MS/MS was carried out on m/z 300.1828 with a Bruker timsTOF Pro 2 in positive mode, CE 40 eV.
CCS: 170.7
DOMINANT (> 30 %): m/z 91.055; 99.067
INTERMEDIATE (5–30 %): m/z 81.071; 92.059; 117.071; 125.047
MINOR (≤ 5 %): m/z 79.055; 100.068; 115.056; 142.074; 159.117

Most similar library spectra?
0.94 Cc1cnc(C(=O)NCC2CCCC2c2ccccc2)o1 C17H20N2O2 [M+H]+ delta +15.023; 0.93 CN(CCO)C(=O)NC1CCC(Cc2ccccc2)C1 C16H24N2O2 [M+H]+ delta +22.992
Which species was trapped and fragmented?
[M+H]+
Formulas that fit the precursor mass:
C16H21N5O (+3.1 ppm), C10H23F2N5O3 (-4.6 ppm), C13H25N5OS (-8.2 ppm); 15 CHNOPSFCl formulas within 10 ppm
Which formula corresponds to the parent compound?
C16H21N5O
Label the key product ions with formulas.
125.047 C4H5N4O+, 117.071 C9H9+, 99.067 C3H7N4+, 91.055 C7H7+, 81.071 C6H9+
Are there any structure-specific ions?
91.055 = benzyl/tropylium
Please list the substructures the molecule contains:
urea; benzene ring
SMILES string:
C(=O)(Nc1ncnn1C)NC(c1ccccc1)C1CCCC1
Name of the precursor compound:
1-[cyclopentyl(phenyl)methyl]-3-(1-methyl-1H-1,2,4-triazol-5-yl)urea
